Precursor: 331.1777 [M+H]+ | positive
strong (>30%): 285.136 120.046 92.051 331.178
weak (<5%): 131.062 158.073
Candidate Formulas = C14H23FN4O4 (+0.3 ppm), C17H22N4O3 (+3.7 ppm), C14H26N4O3S (-6.5 ppm); 38 CHNOPSFCl formulas within 10 ppm
Formula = C17H22N4O3
Fragments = 285.136 C15H17N4O2+; 131.062 C8H7N2+; 120.046 C7H6NO+; 92.051 C6H6N+
Neutral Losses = C2H6O (ethanol) to 285.136
Smiles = CCCCc1nc(NC(=O)c2cncc(C)c2)c(C(=O)OCC)[nH]1
Name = ethyl 2-butyl-4-(5-methylpyridine-3-amido)-1H-imidazole-5-carboxylate
Instrument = Bruker timsTOF Pro 2
Collision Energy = stepped 20/40/60 eV
